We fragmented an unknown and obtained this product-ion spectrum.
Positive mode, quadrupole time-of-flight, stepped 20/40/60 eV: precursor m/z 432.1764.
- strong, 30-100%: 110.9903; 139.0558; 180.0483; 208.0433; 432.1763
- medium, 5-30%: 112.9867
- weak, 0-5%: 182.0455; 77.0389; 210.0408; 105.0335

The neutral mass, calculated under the [M+H]+ assumption, is 432.1764 - 1.0073 = 431.1691 Da.
Mass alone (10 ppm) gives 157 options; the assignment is C22H26FN3O3S, error +2.9 ppm, RDBE 11.
What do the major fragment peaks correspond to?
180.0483 C9H10NOS+, loss of C13H17FN2O2
139.0558 C8H8FO+, loss of C14H19N3O2S
110.9903 C5H3OS+, loss of C17H24FN3O2
Product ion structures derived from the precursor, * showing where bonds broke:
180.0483 *C1CCCN1C(=O)c1cccs1
139.0558 *Cc1ccc(OC)c(F)c1
110.9903 *C(=O)c1cccs1
Confirmed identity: 1-[(3-fluoro-4-methoxyphenyl)methyl]-4-[1-(thiophene-2-carbonyl)pyrrolidine-2-carbonyl]piperazine, C22H26FN3O3S, COc1ccc(CN2CCN(C(=O)C3CCCN3C(=O)c3cccs3)CC2)cc1F
